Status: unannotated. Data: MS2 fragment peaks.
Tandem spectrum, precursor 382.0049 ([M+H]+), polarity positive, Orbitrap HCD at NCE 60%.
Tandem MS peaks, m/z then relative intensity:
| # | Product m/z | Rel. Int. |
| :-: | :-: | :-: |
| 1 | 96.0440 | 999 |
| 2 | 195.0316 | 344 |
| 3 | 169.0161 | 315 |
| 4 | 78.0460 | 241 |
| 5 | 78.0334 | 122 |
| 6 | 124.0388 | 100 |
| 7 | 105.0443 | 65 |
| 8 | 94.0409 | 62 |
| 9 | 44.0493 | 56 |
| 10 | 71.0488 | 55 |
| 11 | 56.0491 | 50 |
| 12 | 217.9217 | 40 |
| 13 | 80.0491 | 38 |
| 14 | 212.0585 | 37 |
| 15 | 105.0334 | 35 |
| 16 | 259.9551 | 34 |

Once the [M+H]+ adduct is accounted for, M = 382.0049 - 1.0073 = 380.9976 Da.
The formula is C14H12IN3O2 (+0.5 ppm, RDBE 10).
Breaking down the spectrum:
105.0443 C6H5N2+, loss of C8H8INO2
105.0334 C7H5O+, loss of C7H8IN3O
80.0491 C5H6N+, loss of C9H7IN2O2
78.0460 C6H6+, loss of C8H7IN3O2
78.0334 C5H4N+, loss of C9H9IN2O2
Verdict: COc1ccc(C=NNC(=O)c2ccccn2)cc1I (formula C14H12IN3O2).
